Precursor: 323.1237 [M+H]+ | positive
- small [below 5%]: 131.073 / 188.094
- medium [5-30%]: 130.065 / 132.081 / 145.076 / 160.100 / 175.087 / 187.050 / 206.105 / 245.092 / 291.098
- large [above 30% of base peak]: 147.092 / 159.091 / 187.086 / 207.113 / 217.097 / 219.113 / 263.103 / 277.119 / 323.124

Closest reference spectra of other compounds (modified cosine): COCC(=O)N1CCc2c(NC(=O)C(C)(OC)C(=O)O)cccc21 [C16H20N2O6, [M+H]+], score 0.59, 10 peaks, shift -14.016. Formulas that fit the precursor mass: C15H18N2O6 (-0.2 ppm), C11H15ClN10 (-1.7 ppm), C16H16F6 (+2.5 ppm); 28 CHNOPSFCl formulas within 5 ppm. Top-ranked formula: C15H18N2O6. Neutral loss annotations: CH2O2 (formic acid (or H2O + CO)) to 277.119. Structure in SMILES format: COC(=O)N1CCCc2cc(NC(=O)COCC(=O)O)ccc21. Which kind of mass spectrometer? Orbitrap ID-X. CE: stepped or merged NCE 20/30/60.
